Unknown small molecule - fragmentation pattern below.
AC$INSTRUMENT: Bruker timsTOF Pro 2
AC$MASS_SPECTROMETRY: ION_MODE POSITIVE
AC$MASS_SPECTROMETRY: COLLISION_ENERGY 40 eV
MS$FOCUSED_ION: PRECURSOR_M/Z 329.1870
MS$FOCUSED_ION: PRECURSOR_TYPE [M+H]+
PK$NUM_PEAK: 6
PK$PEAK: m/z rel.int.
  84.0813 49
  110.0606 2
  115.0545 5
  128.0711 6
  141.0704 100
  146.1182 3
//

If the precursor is [M+H]+, then M = 329.1870 - 1.0073 = 328.1797 Da.
38 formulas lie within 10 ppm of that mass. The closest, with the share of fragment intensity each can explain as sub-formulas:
C10H26FN6O3P +2.8 ppm, 96%
C19H24N2O3 +3.1 ppm, 100%
C10H29N6O2PS -4.0 ppm, 96%
C9H22F2N8O3 +4.4 ppm, 96%
Preferred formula C19H24N2O3 -- +3.1 ppm, RDBE 9, strongest fragment support.
Proposed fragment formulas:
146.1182 C7H16NO2+, loss of C12H9NO
141.0704 C11H9+, loss of C8H16N2O3
128.0711 C6H10NO2+, loss of C13H15NO
84.0813 C5H10N+, loss of C14H15NO3; tetrahydropyridinium (piperidine type)
Proposed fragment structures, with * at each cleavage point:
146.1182 *N1CCCC(OCCO)C1
141.0704 *Cc1cccc2ccccc12
128.0711 *OC1CCCN(C(*)=O)C1
84.0813 *C1CCCN(*)C1
What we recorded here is 3-(2-hydroxyethoxy)-N-[(naphthalen-1-yl)methyl]piperidine-1-carboxamide, with formula C19H24N2O3 and SMILES C1(OCCO)CCCN(C(=O)NCc2cccc3ccccc23)C1.
